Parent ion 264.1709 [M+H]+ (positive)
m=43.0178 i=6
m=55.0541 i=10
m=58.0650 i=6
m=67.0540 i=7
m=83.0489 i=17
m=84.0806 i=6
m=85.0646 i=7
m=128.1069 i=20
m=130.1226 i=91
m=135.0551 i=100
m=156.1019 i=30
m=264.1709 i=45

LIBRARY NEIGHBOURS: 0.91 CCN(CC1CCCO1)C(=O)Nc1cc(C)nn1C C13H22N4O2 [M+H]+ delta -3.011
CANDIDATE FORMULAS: C14H21N3O2 (+0.9 ppm), C7H21N9S (-1.7 ppm), C11H22FN3O3 (-3.4 ppm), C9H22ClN7 (+4.2 ppm)
FORMULA: C14H21N3O2
PRECURSOR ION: C14H22N3O2+
FRAGMENTS: 156.1019 C8H14NO2+; 135.0551 C7H7N2O+; 130.1226 C7H16NO+
GROUPS: urea; pyridine
SMILES: C(=O)(Nc1ccncc1C)N(CC)CC1CCCO1
NAME: 3-ethyl-1-(3-methylpyridin-4-yl)-3-[(oxolan-2-yl)methyl]urea
INSTRUMENT: Orbitrap ID-X, MSn scans merged into one pseudo-MS2
COLLISION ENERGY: merged NCE 20/30/40/60
